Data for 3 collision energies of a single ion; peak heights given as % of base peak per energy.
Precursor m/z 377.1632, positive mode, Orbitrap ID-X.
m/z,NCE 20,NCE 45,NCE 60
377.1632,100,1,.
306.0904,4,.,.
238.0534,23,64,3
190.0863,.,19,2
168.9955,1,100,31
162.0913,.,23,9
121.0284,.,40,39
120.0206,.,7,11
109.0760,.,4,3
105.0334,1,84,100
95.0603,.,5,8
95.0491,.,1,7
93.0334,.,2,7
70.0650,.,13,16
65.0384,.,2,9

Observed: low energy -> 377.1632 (C18H25N4O3S+) base peak; high energy -> 105.0334 (C7H5O+) base peak.
{"adduct": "[M+H]+", "fragments": "238.0534 C11H12NO3S+, 168.9955 C7H5O3S+, 162.0913 C10H12NO+, 105.0334 C7H5O+, 70.0650 C4H8N+", "formula": "C18H24N4O3S", "smiles": "Cn1cc(CCCNC(=O)c2cccc(S(=O)(=O)N3CCCC3)c2)cn1"}
